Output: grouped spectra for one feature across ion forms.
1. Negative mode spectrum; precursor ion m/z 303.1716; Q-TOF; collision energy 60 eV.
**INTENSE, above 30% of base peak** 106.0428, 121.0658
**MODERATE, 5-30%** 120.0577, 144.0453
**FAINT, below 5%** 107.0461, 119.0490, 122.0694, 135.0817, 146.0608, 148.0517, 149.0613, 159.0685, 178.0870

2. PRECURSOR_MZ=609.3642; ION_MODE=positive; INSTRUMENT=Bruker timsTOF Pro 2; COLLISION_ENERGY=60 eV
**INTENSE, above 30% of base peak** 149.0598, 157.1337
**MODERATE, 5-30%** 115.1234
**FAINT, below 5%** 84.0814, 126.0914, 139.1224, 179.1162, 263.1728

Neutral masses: 304.1789 from 303.1716 as [M-H]-; 304.1785 from 609.3642 as [2M+H]+.
{"formula": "C17H24N2O3", "fragments": "from the [2M+H]+ precursor, 157.1337 C8H17N2O+, 149.0598 C9H9O2+, 126.0914 C7H12NO+, 115.1234 C6H15N2+", "smiles": "CCc1ccc(C(=O)N(C)CC2CCN(C(C)=O)C2)c(O)c1"}
